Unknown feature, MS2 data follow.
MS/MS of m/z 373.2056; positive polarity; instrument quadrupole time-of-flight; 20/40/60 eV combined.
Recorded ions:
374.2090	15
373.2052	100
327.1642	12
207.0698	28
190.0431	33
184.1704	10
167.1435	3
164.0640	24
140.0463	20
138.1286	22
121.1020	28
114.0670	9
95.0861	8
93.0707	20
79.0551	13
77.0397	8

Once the [M+H]+ adduct is accounted for, M = 373.2056 - 1.0073 = 372.1983 Da.
60 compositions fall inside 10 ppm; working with C17H26F2N4O3 (+2.8 ppm; RDBE 6).
Consistent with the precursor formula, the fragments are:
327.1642 C15H21F2N4O2+, loss of ethanol (C2H6O)
207.0698 C6H9F2N4O2+, loss of C11H18O
190.0431 C6H6F2N3O2+, loss of C11H21NO
184.1704 C11H22NO+, loss of C6H5F2N3O2
167.1435 C11H19O+, loss of C6H8F2N4O2
164.0640 C5H8F2N3O+, loss of C12H19NO2
138.1286 C9H16N+, loss of C8H11F2N3O3
114.0670 C4H8N3O+, loss of C13H19F2NO2
95.0861 C7H11+, loss of C10H16F2N4O3
Putative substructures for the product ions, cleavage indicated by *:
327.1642 *C1CC(NC(=O)Nc2cc(OC(F)F)n(C)n2)C12CCCCC2
207.0698 *NC(=O)Nc1cc(OC(F)F)n(C)n1
190.0431 *C(=O)Nc1cc(OC(F)F)n(C)n1
184.1704 *NC1CC(OCC)C12CCCCC2
Which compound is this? 1-[5-(difluoromethoxy)-1-methyl-1H-pyrazol-3-yl]-3-{3-ethoxyspiro[3.5]nonan-1-yl}urea, C17H26F2N4O3, SMILES O(c1cc(NC(=O)NC2CC(OCC)C23CCCCC3)nn1C)C(F)F.
